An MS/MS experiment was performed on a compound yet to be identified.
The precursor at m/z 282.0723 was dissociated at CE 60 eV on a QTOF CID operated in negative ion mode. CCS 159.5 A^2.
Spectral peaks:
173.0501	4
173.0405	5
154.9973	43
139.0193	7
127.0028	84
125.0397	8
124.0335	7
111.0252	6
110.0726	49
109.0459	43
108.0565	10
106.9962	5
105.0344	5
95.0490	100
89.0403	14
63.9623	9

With [M-H]- as the ion type, we get M = 282.0723 + 1.0073 = 283.0796.
31 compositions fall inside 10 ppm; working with C12H14FN3O2S (+1.8 ppm; RDBE 7).
Assign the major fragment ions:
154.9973 C7H4FOS-, loss of C5H9N3O
127.0028 C6H4FS-, loss of C6H9N3O2
110.0726 C5H8N3-, loss of C7H5FO2S
109.0459 C7H6F-, loss of C5H7N3O2S
108.0565 C5H6N3-, loss of C7H7FO2S
Fragment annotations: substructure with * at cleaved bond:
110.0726 *Nc1cc(C)nn1C
109.0459 *c1cc(F)ccc1C
108.0565 *Nc1cc(C)nn1C
Answer: N-(1,3-dimethyl-1H-pyrazol-5-yl)-5-fluoro-2-methylbenzene-1-sulfonamide; C12H14FN3O2S; Cc1cc(NS(=O)(=O)c2cc(F)ccc2C)n(C)n1
